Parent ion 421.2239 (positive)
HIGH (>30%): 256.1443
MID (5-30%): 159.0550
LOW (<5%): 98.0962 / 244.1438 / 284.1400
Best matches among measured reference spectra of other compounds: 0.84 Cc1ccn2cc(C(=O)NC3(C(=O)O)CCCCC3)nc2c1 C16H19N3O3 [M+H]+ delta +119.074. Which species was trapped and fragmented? [M+H]+. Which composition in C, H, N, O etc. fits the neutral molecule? C24H28N4O3. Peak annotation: 256.1443 C15H18N3O+, 159.0550 C9H7N2O+, 98.0962 C6H12N+. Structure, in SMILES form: CCOc1ccc(NC(=O)Cn2c(=O)nc(N3CCCC(C)C3)c3ccccc32)cc1. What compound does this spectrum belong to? N-(4-ETHOXYPHENYL)-2-[4-(3-METHYLPIPERIDIN-1-YL)-2-OXO-1,2-DIHYDROQUINAZOLIN-1-YL]ACETAMIDE. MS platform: Orbitrap ID-X. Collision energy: NCE 60%.
